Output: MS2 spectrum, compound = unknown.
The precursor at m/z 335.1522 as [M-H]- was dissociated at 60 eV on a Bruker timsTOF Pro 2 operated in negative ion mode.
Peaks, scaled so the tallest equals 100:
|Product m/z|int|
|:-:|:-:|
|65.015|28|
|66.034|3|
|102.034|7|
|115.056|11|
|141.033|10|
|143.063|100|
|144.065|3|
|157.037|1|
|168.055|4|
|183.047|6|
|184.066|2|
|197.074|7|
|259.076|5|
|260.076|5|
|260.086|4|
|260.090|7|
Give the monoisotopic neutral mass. 336.1586. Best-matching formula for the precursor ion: C19H19N4O2-. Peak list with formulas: 260.086 C16H10N3O-, 197.074 C12H9N2O-, 143.063 C9H7N2-, 65.015 C3HN2-. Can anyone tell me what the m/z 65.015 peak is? C3HN2-. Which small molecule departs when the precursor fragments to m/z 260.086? C3H9NO. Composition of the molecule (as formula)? C19H20N4O2. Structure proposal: COCCN(Cc1ccccn1)C(=O)c1cc(-c2ccccc2)[nH]n1. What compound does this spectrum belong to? N-(2-methoxyethyl)-5-phenyl-N-[(pyridin-2-yl)methyl]-1H-pyrazole-3-carboxamide.
